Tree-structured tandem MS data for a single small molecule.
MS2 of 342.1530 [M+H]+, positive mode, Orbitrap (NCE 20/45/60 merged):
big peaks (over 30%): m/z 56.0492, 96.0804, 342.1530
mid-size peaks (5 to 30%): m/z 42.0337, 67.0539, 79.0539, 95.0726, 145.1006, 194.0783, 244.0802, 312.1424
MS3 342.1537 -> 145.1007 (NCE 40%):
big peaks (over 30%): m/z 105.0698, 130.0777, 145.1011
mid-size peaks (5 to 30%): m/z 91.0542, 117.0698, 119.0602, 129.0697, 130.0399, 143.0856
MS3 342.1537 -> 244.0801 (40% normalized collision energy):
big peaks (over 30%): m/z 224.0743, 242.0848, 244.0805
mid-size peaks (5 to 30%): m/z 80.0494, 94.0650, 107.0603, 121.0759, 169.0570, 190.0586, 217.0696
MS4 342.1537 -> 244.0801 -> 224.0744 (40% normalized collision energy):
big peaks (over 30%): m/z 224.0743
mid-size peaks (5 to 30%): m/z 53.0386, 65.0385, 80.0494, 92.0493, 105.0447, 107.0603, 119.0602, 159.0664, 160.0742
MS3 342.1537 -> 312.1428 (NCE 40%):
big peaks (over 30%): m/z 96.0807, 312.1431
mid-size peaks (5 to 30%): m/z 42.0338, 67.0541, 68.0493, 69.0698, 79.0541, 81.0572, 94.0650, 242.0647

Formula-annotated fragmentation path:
C15H19F3N5O+ -(C6H10O)-> C9H9F3N5+ -(FH)-> C9H8F2N5+
C15H19F3N5O+ -(CH2O)-> C14H17F3N5+
{"formula": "C15H18F3N5O", "smiles": "Cc1c(N2CCC3(CCO3)CC2)nn2c(C(F)(F)F)nnc2c1C"}
